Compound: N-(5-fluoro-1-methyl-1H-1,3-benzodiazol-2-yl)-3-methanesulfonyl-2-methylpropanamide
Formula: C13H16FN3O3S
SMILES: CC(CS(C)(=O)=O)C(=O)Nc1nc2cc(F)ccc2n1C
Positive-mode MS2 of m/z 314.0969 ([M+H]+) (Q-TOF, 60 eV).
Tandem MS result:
strong (>30%): 151.0550 166.0780
medium (5-30%): 98.0405 124.0558 125.0527 149.0514 150.0586 164.0624 177.0337 192.0574
weak (<5%): 124.0438 137.0518
Collision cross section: 165.1
